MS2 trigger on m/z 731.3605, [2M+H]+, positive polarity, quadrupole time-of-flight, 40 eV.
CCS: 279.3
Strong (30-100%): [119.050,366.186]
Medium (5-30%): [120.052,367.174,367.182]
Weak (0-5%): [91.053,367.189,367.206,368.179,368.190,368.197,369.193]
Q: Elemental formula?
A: C18H27N3O3S
Q: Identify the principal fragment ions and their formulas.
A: 119.050 C8H7O+
Q: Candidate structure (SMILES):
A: S(=O)(=O)(N1CCCCCC1)N1CCN(C(=O)c2cccc(C)c2)CC1
Q: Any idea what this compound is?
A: 1-{[4-(3-methylbenzoyl)piperazin-1-yl]sulfonyl}azepane
